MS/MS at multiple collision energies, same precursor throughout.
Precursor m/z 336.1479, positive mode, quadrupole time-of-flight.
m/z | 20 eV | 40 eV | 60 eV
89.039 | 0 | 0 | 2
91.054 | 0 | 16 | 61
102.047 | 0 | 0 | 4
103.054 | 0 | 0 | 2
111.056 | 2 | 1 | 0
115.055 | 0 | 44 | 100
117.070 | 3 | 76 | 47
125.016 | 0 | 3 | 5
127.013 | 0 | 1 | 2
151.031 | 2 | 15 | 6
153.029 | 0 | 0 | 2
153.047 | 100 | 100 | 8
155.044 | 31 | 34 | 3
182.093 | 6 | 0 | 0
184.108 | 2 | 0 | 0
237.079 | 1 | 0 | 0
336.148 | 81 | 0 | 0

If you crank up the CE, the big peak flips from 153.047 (C9H10Cl+) to 115.055 (C9H7+).
Adduct: [M+H]+
Fragments: 153.047 C9H10Cl+, 151.031 C9H8Cl+, 117.070 C9H9+, 115.055 C9H7+, 91.054 C7H7+
Formula: C17H22ClN3O2
Smiles: CCc1cccc(Cl)c1CN1CC(C)OC(c2nnc(C)o2)C1
